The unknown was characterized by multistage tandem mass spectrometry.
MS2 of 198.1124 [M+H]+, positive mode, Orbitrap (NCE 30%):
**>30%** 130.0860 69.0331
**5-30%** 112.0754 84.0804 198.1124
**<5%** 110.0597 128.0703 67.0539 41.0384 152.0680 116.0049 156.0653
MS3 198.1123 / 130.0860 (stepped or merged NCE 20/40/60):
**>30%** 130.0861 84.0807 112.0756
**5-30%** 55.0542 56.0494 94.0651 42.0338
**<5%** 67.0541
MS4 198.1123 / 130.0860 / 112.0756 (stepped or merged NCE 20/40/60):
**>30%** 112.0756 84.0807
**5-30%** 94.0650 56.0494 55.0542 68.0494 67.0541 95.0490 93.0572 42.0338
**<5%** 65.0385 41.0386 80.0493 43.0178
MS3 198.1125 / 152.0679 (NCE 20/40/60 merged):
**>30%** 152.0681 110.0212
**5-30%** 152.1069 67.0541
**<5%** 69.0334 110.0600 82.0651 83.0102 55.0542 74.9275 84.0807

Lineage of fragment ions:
C10H16NO3+, minus C4H4O gives C6H12NO2+, minus H2O gives C6H10NO+
formula: C10H15NO3
smiles: O=C(O)C1CCN(C(=O)C2CC2)CC1
